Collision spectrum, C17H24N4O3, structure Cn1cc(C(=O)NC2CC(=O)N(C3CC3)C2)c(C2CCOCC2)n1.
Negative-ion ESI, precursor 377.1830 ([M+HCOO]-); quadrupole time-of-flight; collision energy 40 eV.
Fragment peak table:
331.176 100
208.109 72
289.167 7
190.098 7
122.060 5
165.102 4
248.140 4
Collision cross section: 200.2
